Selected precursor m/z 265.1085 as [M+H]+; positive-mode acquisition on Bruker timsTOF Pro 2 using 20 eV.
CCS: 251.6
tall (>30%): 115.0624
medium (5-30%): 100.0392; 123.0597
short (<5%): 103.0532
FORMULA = C12H13FN4O2
GROUPS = amide, methoxy, benzene ring, aryl fluoride
SMILES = n1c(NC(=O)C(C)c2cccc(F)c2)n[nH]c1OC
